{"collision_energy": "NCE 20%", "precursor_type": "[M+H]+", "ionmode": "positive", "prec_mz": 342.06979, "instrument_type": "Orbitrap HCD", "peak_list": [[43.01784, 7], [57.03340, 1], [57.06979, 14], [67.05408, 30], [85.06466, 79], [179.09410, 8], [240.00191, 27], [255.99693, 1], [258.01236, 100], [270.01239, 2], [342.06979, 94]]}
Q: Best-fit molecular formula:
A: C15H20BrNO3
Q: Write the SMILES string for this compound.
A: CCN(c1cc(Br)cc(C(=O)O)c1C)C1CCOCC1
